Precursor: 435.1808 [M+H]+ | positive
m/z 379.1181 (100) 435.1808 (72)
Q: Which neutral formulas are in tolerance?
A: C15H31FN2O9S (+0.2 ppm), C24H26ClF3N2 (-0.3 ppm), C26H26O6 (+1.3 ppm), C20H28F2O8 (-3.9 ppm), C19H28F6O2S (+4.8 ppm); 98 CHNOPSFCl formulas within 5 ppm
Q: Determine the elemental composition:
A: C26H26O6
Q: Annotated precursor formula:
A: C26H27O6+
Q: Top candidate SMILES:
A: COc1cc(O)ccc1-c1coc2c(CC=C(C)C)c3c(c(O)c2c1=O)C=CC(C)(C)O3
Q: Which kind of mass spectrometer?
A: Orbitrap ID-X
Q: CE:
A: 20% (normalized)
